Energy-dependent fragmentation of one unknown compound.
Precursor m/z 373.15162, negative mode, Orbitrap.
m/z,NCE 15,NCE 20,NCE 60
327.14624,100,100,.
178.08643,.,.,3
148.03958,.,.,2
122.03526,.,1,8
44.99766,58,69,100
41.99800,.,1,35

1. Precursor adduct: [M+HCOO]-
2. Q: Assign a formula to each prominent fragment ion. 327.14624 C17H19N4O3-, 41.99800 CNO-
3. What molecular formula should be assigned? C17H20N4O3
4. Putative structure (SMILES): CC(C)Oc1ccc(C(=O)NCCNC(=O)c2cnccn2)cc1
